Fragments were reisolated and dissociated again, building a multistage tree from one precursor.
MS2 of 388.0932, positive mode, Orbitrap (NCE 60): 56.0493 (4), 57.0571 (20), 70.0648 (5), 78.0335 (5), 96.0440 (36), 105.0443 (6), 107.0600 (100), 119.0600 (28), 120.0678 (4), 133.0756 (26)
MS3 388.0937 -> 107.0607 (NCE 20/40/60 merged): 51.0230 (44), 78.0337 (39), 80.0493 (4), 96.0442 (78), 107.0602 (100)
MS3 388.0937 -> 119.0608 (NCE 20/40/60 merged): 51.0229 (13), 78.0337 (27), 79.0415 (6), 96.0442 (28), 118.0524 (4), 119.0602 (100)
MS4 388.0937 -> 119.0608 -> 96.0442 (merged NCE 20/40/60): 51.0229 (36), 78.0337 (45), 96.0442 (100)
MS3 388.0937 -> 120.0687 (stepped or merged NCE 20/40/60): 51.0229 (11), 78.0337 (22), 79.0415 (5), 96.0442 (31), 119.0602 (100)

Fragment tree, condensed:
C16H17F3N3O3S+ -(C10H10F3NO3S)-> C6H7N2+
C16H17F3N3O3S+ -(C9H10F3NO3S)-> C7H7N2+
C16H17F3N3O3S+ -(C9H9F3NO3S)-> C7H8N2+
{"adduct": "[M+H]+", "formula": "C16H16F3N3O3S", "smiles": "c1ccc(S(=O)(=O)N(C)C2CN(c3ccccn3)C2)c(OC(F)(F)F)c1"}
